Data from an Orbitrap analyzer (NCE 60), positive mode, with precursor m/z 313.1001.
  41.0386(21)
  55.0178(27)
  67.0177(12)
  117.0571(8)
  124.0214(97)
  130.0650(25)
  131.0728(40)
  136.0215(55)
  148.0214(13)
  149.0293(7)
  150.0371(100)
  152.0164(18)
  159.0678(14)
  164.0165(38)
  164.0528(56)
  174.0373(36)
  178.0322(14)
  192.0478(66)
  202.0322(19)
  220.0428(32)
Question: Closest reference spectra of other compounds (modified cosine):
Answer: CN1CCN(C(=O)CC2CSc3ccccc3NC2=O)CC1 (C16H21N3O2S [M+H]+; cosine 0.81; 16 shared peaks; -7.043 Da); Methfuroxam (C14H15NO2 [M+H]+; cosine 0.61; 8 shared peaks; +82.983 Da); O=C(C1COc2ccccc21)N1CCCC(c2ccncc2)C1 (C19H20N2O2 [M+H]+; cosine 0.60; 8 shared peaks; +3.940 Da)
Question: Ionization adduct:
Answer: [M+H]+
Question: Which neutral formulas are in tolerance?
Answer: C17H16N2O2S (-1.4 ppm), C9H18ClFN6OS (-2.3 ppm), C19H17ClO2 (+3.6 ppm), C12H19F3N2S2 (-4.3 ppm); 29 CHNOPSFCl formulas within 5 ppm
Question: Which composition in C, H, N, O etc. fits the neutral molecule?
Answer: C17H16N2O2S
Question: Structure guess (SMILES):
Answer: O=C(CC1CSc2ccccc2NC1=O)Nc1ccccc1
